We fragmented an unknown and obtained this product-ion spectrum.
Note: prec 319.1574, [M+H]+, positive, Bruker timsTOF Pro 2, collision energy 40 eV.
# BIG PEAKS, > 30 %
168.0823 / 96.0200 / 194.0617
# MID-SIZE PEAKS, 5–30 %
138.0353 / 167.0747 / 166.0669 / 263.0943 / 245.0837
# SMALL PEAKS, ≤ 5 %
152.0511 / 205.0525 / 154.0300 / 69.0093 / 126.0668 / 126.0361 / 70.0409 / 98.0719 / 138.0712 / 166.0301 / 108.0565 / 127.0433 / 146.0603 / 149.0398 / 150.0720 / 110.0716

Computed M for [M+H]+: 319.1574 - 1.0073 = 318.1501
38 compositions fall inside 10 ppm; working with C16H19FN4O2 (+2.9 ppm; RDBE 9).
Working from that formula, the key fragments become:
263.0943 C12H12FN4O2+, loss of butene (C4H8)
194.0617 C10H9FNO2+, loss of C6H11N3
168.0823 C9H11FNO+, loss of C7H9N3O
166.0669 C9H9FNO+, loss of C7H11N3O
138.0353 C7H5FNO+, loss of C9H15N3O
Hence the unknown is c1nc(C(=O)N2CC(C)Oc3c(F)cccc32)nn1C(C)(C)C, corresponding to C16H19FN4O2.
Similar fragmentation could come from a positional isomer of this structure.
